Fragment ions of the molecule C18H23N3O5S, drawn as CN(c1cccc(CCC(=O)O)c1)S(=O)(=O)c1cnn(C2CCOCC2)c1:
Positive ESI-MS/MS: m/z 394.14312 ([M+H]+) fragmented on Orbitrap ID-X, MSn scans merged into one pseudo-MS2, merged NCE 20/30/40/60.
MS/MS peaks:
|mass/charge|Intensity|ion|
|-----|-----|-----|
|91.05417|0.11|C7H7+|
|105.06983|0.09|C8H9+|
|115.05419|0.09|C9H7+|
|117.05725|0.08|C8H7N+|
|118.06507|0.11|C8H8N+|
|132.08074|0.27|C9H10N+|
|160.07567|0.66|C10H10NO+|
|161.08348|1.00|C10H11NO+|
